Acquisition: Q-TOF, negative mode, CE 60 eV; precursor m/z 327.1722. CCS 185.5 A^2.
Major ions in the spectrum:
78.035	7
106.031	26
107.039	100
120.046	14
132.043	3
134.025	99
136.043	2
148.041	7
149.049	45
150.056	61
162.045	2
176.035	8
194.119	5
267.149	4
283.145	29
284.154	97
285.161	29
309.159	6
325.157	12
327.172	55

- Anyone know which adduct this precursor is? [M-H]-
- Neutral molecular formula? C19H24N2O3
- Title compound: N-(3-{4-azatricyclo[4.3.1.1,3,8]undecane-4-carbonyl}-4-hydroxyphenyl)acetamide
- Give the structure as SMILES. CC(=O)Nc1ccc(O)c(C(=O)N2CC3CC4CC(C3)CC2C4)c1
